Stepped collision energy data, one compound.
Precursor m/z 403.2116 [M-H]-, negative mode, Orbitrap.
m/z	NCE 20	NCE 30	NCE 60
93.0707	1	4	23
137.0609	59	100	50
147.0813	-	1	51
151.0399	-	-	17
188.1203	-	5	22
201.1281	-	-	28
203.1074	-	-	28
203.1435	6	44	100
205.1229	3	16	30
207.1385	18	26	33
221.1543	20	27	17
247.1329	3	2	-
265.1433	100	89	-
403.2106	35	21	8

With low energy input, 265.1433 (C15H21O4-) is the prominent product ion; with high energy input, 203.1435 (C14H19O-) is.
FORMULA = C23H32O6
NP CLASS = Terpenoids / Sesquiterpenoids
SMILES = CC=CC=CC=CC(=O)OC1C=C(CO)C(O)(C(=O)O)C2(C)CCCC(C)(C)C12
NAME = Ustusoic acid A
REPORTED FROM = Aspergillus ustus
